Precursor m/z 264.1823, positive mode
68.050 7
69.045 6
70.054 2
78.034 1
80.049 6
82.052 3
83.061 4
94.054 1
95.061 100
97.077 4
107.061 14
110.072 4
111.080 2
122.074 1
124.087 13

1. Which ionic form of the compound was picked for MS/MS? [M+H]+
2. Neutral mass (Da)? 263.1746
3. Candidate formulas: C13H21N5O (+1.6 ppm), C10H22FN5O2 (-2.8 ppm), C13H29NS2 (+3.3 ppm), C12H25NO5 (+6.7 ppm); 6 CHNOPSFCl formulas within 10 ppm
4. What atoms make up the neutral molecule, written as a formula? C13H21N5O
5. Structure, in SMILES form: COCCn1nc(C)c(NCc2ccnn2C)c1C
6. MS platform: Bruker timsTOF Pro 2
7. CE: 60 eV
8. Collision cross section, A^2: 159.4
